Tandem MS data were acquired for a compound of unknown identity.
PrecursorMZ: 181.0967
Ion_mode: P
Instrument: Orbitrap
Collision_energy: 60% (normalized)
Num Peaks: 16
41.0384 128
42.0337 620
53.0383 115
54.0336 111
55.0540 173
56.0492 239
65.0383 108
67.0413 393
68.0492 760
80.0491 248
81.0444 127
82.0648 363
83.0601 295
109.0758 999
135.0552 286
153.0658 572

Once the [M+H]+ adduct is accounted for, M = 181.0967 - 1.0073 = 180.0894 Da.
Tolerance 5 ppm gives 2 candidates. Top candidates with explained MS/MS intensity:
C4H13ClN6 +2.2 ppm, 26%
C9H12N2O2 -2.5 ppm, 100%
Evidence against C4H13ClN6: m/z 109.0758 is matched only by C6H9N2+ from C9H12N2O2.
The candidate C9H12N2O2 wins on explained fragment intensity; error -2.5 ppm, RDBE 5.
Fragment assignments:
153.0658 C7H9N2O2+, loss of ethylene (C2H4)
135.0552 C7H7N2O+, loss of C2H6O
109.0758 C6H9N2+, loss of C3H4O2
83.0601 C4H7N2+, loss of C5H6O2
81.0444 C4H5N2+, loss of C5H8O2
55.0540 C4H7+, loss of C5H6N2O2
53.0383 C4H5+, loss of C5H8N2O2
41.0384 C3H5+, loss of C6H8N2O2
The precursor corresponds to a C9H12N2O2 species with structure Cn1ncc(C(=O)O)c1C1CCC1.
